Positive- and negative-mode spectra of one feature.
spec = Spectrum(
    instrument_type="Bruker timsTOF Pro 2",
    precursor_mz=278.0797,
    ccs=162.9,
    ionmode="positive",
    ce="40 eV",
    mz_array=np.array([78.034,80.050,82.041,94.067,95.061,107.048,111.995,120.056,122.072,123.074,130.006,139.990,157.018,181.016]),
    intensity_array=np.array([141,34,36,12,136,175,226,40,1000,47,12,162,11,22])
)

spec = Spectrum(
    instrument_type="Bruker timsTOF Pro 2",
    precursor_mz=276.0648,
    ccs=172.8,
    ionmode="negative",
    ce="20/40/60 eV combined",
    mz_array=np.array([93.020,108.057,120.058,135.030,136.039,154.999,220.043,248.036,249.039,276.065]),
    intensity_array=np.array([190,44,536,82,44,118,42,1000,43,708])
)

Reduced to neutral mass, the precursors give 277.0724 from 278.0797 as [M+H]+; 277.0721 from 276.0648 as [M-H]-.
formula	C12H12ClN5O
fragments	from the [M-H]- precursor, 248.036 C10H7ClN5O-, 135.030 C5H3N4O-, 108.057 C5H6N3-, 93.020 C3HN4-
smiles	O=C(NC1(c2nnc[nH]2)CCC1)c1ccc(Cl)cn1
name	5-chloro-N-[1-(4H-1,2,4-triazol-3-yl)cyclobutyl]pyridine-2-carboxamide
